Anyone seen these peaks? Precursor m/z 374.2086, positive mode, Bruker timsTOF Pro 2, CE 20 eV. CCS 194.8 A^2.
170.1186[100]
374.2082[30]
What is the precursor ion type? [M+H]+. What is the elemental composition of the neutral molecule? C20H27N3O4. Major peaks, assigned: 170.1186 C9H16NO2+. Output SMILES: CCOC(=O)C1CCCN(CC(=O)N2c3ccccc3NC(=O)C2(C)C)C1. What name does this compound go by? ethyl 1-[2-(2,2-dimethyl-3-oxo-1,2,3,4-tetrahydroquinoxalin-1-yl)-2-oxoethyl]piperidine-3-carboxylate.
